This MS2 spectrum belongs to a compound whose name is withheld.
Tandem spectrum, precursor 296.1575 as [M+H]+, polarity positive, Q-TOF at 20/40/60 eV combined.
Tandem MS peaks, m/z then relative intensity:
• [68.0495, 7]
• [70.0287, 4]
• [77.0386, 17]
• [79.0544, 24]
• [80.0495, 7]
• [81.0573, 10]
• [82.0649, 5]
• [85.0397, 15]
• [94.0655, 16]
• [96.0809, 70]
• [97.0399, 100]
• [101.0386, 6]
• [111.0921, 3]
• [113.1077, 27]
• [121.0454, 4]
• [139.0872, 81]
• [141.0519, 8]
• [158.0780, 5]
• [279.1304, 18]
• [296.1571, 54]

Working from [M+H]+: M = 296.1575 - 1.0073 = 295.1502 Da.
The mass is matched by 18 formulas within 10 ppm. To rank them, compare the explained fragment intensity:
C15H19F2N3O +2.0 ppm, 100%
C10H17N9O2 -1.0 ppm, 99%
C12H20F3N3O2 -1.8 ppm, 92%
C11H26N3O2PS +6.4 ppm, 91%
The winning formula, C15H19F2N3O, shows a +2.0 ppm deviation and RDBE 7.
Product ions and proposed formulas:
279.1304 C15H17F2N2O+, loss of ammonia (H3N)
139.0872 C7H11N2O+, loss of C8H9F2N
113.1077 C6H13N2+, loss of C9H7F2NO
97.0399 C4H5N2O+, loss of C11H15F2N
96.0809 C6H10N+, loss of C9H10F2N2O
79.0544 C6H7+, loss of C9H13F2N3O
77.0386 C6H5+, loss of C9H15F2N3O; phenyl
Product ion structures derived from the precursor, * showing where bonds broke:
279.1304 *C12CCC1CN(C(=O)NCCc1ccc(F)cc1F)C2
139.0872 *C(=O)N1CC2CCC2(N)C1
113.1077 *N1CC2CCC2(N)C1
All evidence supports C15H19F2N3O with the connectivity NC12CCC1CN(C(=O)NCCc1ccc(F)cc1F)C2.
